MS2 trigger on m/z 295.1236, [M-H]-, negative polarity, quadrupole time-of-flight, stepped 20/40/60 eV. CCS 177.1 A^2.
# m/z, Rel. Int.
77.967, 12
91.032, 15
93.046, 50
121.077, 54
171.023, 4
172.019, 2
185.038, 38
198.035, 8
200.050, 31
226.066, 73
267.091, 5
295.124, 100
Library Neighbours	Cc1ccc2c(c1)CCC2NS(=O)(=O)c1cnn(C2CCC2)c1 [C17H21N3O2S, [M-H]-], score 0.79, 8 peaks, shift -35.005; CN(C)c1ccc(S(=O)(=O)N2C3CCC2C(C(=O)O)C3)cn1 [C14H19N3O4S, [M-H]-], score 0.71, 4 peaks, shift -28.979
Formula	C13H20N4O2S
Fragments	267.091 C11H15N4O2S-, 226.066 C9H12N3O2S-, 200.050 C7H10N3O2S-, 198.035 C7H8N3O2S-, 185.038 C7H9N2O2S-, 121.077 C7H9N2-, 93.046 C5H5N2-, 77.967 NO2S-
Rdbe	6
Groups	primary amine; sulfonamide; pyrazole
Smiles	C1(NS(=O)(=O)c2cnn(C3CCC3)c2)CC2(C1)CC2N
